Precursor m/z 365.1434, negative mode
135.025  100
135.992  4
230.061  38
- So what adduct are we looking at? [M-H]-
- Formula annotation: C20H19FN4O2
- Any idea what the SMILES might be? c1c(F)ccc2oc(C(=O)NC3C4CN(c5cc(C)nc(C)n5)CC43)cc12
- Instrument: Bruker timsTOF Pro 2
- CE: 20/40/60 eV combined
- CCS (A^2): 212.4
